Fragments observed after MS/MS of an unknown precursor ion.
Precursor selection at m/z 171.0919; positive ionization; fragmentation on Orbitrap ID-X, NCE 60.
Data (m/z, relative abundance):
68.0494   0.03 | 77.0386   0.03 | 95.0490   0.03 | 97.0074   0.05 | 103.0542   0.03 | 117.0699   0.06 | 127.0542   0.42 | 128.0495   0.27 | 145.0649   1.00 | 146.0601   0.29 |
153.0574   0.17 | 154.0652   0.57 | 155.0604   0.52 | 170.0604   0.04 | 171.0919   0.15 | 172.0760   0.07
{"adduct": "[M+H]+", "precursor_ion": "C11H11N2+", "neutral_losses": "H3N (ammonia) to 154.0652", "formula": "C11H10N2", "rdbe": "8", "smiles": "Nc1ccc(-c2ccccc2)cn1", "name": "2-Amino-5-phenylpyridine"}
